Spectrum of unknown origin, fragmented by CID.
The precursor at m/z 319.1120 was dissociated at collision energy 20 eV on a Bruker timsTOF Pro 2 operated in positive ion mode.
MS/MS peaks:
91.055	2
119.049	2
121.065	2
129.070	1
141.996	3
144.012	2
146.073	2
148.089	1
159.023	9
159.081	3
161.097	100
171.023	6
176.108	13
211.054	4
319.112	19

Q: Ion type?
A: [M+H]+
Q: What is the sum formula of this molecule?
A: C16H18N2O3S
Q: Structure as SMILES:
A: COc1ccc(C(NS(=O)(=O)c2cccnc2)C2CC2)cc1
Q: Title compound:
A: N-[cyclopropyl(4-methoxyphenyl)methyl]pyridine-3-sulfonamide
